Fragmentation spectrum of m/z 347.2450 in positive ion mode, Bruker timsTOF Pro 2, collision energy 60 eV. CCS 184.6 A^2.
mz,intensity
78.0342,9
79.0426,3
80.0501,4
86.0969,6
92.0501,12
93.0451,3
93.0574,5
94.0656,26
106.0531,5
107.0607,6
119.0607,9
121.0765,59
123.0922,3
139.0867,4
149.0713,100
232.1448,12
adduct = [M+H]+
candidate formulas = C16H31FN4O3 (-0.9 ppm), C19H30N4O2 (+2.4 ppm), C14H31ClN8 (+4.9 ppm), C24H30N2 (-9.2 ppm), C17H29F3N4 (+9.5 ppm); 16 CHNOPSFCl formulas within 10 ppm
formula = C19H30N4O2
smiles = C(=O)(NCC1(N2CCCCC2)CCOCC1)c1cnccc1N(C)C
